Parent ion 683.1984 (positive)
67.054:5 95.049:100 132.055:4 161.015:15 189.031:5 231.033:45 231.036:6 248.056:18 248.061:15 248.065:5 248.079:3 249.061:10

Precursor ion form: [2M+H]+
Formula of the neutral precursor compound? C16H15N5O2S
Assign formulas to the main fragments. 248.061 C10H10N5OS+, 95.049 C6H7O+, 67.054 C5H7+
Index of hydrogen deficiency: 12
Proposed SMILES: CC(NC(=O)CSc1nnc2[nH]c3ccccc3n12)c1ccco1
Instrument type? Bruker timsTOF Pro 2
CE: 60 eV
CCS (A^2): 251.9
